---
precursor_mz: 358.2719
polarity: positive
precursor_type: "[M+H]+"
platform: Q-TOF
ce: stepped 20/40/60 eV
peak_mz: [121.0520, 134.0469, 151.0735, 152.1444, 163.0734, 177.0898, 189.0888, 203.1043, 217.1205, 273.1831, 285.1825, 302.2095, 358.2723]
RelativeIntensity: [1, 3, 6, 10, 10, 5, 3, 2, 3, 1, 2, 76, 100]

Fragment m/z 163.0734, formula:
C6H7N6+
Neutral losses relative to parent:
C4H8 (butene) to 302.2095
Molecular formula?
C19H31N7
What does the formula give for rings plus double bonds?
8
What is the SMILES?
CC(C)(C)n1ncc2c(N)nc(N3CCCC(C4CCCNC4)C3)nc21
